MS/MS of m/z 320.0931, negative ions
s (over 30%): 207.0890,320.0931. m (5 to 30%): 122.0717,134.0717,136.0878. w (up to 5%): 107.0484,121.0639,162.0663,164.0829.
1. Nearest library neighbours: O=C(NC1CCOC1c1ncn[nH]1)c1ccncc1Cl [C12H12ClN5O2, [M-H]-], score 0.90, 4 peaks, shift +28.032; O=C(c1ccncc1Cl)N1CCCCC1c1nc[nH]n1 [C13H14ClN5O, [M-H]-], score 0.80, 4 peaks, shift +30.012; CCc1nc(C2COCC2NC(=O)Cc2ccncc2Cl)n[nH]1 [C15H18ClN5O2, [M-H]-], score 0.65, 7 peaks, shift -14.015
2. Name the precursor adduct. [M-H]-
3. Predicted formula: C14H16ClN5O2
4. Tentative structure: CCc1nc(C2COCC2NC(=O)c2ccncc2Cl)n[nH]1
5. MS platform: Bruker timsTOF Pro 2
6. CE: stepped 20/40/60 eV
7. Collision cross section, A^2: 173.3
